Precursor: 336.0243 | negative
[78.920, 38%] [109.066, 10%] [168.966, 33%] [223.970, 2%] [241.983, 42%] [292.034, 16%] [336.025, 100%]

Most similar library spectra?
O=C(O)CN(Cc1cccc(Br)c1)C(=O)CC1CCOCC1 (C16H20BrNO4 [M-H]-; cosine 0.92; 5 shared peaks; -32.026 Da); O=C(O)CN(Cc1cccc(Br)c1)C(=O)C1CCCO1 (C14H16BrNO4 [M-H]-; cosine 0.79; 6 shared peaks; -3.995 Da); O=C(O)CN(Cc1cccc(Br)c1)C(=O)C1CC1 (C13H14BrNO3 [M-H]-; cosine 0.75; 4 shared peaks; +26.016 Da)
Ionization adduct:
[M-H]-
Provide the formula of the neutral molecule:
C15H16BrNO3
Which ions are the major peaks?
292.034 C14H15BrNO-; 241.983 C9H9BrNO2-; 168.966 C7H6Br-; 109.066 C7H9O-; 78.920 Br-
Which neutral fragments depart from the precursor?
CO2 (carbon dioxide) to 292.034
What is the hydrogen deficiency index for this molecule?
8
Please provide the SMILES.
C(c1cccc(Br)c1)N(CC(=O)O)C(=O)C1CC=CC1
Which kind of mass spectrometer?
Bruker timsTOF Pro 2
Collision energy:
20 eV
Collision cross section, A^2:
175.0
